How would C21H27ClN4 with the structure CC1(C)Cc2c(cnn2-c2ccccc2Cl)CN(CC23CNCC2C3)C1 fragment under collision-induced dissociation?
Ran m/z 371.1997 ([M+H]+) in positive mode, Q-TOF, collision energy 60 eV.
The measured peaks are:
170.0842,100 / 143.0730,56 / 94.0653,42 / 96.0809,38 / 81.0573,22
80.0497,21 / 169.0766,17 / 156.0677,17 / 77.0387,14 / 155.0612,12
79.0545,11 / 68.0499,11 / 205.0537,10 / 67.0546,7 / 233.0846,7
129.0576,6
Ion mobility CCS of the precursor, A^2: 189.6
